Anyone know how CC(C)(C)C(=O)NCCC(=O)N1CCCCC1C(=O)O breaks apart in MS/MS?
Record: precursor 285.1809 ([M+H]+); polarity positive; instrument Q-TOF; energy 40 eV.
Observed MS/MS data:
Ion m/z,Height,Ion
72.0446,11,C3H6NO+
84.0807,100,C5H10N+
85.0647,23,C5H9O+
102.0913,10,C5H12NO+
114.0918,31,C6H12NO+
126.0914,3,C7H12NO+
128.0707,15,C6H10NO2+
128.1078,4,C7H14NO+
130.0865,34,C6H12NO2+
138.0919,23,C8H12NO+
156.1021,26,C8H14NO2+
166.0868,2,C9H12NO2+
184.0972,16,C9H14NO3+
CCS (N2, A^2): 168.9
